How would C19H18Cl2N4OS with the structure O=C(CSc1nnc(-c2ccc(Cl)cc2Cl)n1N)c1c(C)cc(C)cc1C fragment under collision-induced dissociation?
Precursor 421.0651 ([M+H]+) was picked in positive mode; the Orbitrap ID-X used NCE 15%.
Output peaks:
strong (>30%): 421.0648
medium (5-30%): 300.9711
